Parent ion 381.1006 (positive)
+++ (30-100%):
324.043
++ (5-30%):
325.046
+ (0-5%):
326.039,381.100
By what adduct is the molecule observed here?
[M+H]+
What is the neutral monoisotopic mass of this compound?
380.0928
Formulas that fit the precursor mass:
C21H17ClN2O3 (+1.5 ppm), C13H27Cl2O6P (+2.9 ppm), C13H24Cl2F2N2O2S (+7.8 ppm), C11H21ClN8OS2 (-9.2 ppm); 170 CHNOPSFCl formulas within 10 ppm
Provide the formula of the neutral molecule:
C21H17ClN2O3
Can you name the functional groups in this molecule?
amide, benzene ring, furan, aryl chloride
Proposed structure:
O=C(NC1CC1)c1cccc(NC(=O)c2ccc(-c3ccccc3Cl)o2)c1
Compound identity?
5-(2-chlorophenyl)-N-[3-(cyclopropylcarbamoyl)phenyl]furan-2-carboxamide
Which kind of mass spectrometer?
Bruker timsTOF Pro 2
CE:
20 eV
CCS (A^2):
200.5
